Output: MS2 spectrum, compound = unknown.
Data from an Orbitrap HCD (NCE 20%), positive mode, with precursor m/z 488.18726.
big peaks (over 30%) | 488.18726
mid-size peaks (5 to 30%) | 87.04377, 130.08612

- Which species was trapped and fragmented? [M+H]+
- State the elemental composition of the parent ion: C25H26N7O2S+
- Formula: C25H25N7O2S
- In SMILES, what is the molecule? CN1CCN(c2ccc3nc(-c4ccc5nc(-c6ccc(S(N)(=O)=O)cc6)[nH]c5c4)[nH]c3c2)CC1
- Chemical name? 4-(5-(4-Methylpiperazin-1-yl)-1H,1'H-[2,5'-bibenzo[d]imidazol]-2'-yl)benzenesulfonamide
